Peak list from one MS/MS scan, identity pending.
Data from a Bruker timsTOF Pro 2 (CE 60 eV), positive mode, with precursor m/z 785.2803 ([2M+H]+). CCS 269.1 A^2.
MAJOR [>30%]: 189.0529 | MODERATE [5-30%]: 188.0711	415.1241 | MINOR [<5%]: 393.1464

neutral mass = 392.1348
formula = C20H19F3N2O3
rdbe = 11
groups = amide; lactam; benzene ring; trifluoromethyl
smiles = O=C(NCc1ccc(OCC(F)(F)F)cc1)c1cccc(N2CCCC2=O)c1
